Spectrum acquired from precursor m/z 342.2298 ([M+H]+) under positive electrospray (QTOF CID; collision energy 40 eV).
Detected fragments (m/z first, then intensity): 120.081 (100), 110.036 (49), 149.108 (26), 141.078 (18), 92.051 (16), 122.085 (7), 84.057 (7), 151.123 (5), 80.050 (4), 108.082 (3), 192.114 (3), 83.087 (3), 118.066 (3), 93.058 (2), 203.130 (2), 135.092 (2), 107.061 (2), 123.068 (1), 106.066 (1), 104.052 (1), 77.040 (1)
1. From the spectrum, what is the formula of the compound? C19H27N5O
2. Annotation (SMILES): c1cnn(C2CCCCC2)c1NC(=O)N(C)C(CC)c1ccncc1
